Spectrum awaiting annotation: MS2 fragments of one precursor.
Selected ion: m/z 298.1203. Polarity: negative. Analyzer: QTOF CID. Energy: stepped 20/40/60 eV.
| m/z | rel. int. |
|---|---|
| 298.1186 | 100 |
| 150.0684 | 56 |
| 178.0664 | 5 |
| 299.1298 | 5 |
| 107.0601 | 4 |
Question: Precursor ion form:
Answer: [M-H]-
Question: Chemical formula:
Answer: C16H17N3O3
Question: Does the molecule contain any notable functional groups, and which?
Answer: amide; benzene ring; pyrazole
Question: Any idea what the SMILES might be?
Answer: c12c(CNC(=O)c3cc(C4CC4)[nH]n3)cccc1OCCO2
Question: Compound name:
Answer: 5-cyclopropyl-N-[(2,3-dihydro-1,4-benzodioxin-5-yl)methyl]-1H-pyrazole-3-carboxamide
